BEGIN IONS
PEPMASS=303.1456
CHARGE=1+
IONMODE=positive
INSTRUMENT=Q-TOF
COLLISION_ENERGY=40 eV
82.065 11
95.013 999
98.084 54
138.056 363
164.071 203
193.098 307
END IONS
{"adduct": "[M+H]+", "formula": "C15H18N4O3", "groups": "amide, tertiary amine, piperazine, furan", "smiles": "O=C(c1ccoc1)N1CCN(Cc2nnc(C3CC3)o2)CC1"}
